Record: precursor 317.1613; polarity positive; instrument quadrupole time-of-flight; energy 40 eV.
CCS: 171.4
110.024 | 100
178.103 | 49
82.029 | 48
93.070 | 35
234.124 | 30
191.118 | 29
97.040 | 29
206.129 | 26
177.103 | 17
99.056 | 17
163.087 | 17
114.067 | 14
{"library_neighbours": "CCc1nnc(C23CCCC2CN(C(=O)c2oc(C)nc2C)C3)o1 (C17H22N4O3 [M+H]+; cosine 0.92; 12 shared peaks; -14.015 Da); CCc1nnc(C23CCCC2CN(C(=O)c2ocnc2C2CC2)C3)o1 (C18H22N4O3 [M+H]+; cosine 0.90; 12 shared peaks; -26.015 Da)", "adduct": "[M+H]+", "neutral_mass": "316.1535", "formula": "C16H20N4O3", "precursor_ion": "C16H21N4O3+", "fragments": "234.124 C12H16N3O2+; 191.118 C11H15N2O+; 110.024 C5H4NO2+; 93.070 C7H9+; 82.029 C4H4NO+", "smiles": "CCc1nnc(C23CCCC2CN(C(=O)c2ocnc2C)C3)o1"}
